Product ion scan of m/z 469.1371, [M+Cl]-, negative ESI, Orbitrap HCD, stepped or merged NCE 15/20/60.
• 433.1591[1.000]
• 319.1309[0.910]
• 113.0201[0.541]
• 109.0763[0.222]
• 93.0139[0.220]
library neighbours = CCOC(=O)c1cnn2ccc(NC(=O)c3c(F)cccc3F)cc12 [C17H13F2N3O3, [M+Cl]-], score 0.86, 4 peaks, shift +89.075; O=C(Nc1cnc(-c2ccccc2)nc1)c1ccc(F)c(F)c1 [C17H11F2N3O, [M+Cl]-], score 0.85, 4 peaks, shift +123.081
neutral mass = 434.1667
formula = C23H20F2N6O
precursor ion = C23H20ClF2N6O-
smiles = c1cc(Nc2ccc(NC(=O)c3c(F)cccc3F)cc2)nnc1-n1nc(C)c(C)c1C
